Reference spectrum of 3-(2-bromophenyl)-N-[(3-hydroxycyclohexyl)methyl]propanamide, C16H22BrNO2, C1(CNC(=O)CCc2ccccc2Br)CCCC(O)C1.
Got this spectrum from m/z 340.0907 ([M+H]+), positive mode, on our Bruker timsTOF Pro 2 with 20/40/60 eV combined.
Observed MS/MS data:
(67.055, 13) <C5H7+>
(95.086, 60) <C7H11+>
(103.054, 16) <C8H7+>
(104.062, 76) <C8H8+>
(112.112, 67) <C7H14N+>
(168.965, 22) <C7H6Br+>
(182.981, 70) <C8H8Br+>
(210.976, 20) <C9H8BrO+>
(240.003, 11) <C10H11BrNO+>
(322.081, 100) <C16H21BrNO+>
(340.092, 15) <C16H23BrNO2+>
CCS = 167.3
